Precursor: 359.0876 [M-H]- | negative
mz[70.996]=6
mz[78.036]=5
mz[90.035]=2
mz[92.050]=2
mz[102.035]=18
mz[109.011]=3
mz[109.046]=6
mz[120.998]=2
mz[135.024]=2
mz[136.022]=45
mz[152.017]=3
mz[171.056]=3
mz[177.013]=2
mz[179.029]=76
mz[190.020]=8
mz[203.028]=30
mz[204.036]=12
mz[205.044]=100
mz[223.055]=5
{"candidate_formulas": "C18H17FN2O3S (+1.3 ppm), C15H16ClF3N4O (-4.4 ppm), C20H18ClFO3 (+5.6 ppm), C26H16S (-6.7 ppm), C10H18F2N4O6S (+9.3 ppm); 124 CHNOPSFCl formulas within 10 ppm", "formula": "C18H17FN2O3S", "fragments": "205.044 C10H9N2OS-, 203.028 C10H7N2OS-, 179.029 C8H7N2OS-", "groups": "ester, benzene ring, thiophene, pyrimidine, aryl fluoride", "smiles": "Cc1sc2nc(C(C)OC(=O)Cc3ccc(F)cc3)[nH]c(=O)c2c1C", "instrument": "Bruker timsTOF Pro 2", "collision_energy": "60 eV", "ccs": "185.4"}
